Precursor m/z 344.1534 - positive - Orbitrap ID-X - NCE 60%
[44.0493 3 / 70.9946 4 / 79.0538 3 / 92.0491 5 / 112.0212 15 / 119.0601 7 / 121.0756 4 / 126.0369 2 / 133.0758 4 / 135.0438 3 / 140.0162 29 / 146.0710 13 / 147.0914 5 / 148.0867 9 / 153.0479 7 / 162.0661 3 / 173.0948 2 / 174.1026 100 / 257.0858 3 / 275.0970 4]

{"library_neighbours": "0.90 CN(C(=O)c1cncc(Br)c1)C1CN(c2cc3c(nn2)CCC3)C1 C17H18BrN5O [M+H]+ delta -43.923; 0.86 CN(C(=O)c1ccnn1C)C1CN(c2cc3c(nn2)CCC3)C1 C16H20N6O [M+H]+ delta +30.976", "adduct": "[M+H]+", "formula": "C17H21N5OS", "fragments": "174.1026 C10H12N3+, 140.0162 C6H6NOS+, 112.0212 C5H6NS+", "rdbe": "10", "smiles": "Cc1nc(C)c(C(=O)N(C)C2CN(c3cc4c(nn3)CCC4)C2)s1"}
